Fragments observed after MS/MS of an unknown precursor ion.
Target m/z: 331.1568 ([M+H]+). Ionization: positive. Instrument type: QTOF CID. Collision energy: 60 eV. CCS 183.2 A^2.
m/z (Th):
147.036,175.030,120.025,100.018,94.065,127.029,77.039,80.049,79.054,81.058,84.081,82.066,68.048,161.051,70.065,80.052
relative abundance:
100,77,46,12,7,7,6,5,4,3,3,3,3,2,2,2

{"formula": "C17H19FN4O2", "smiles": "O=C(NCC1CN(C2CC2)CCO1)c1cc2nccnc2cc1F"}
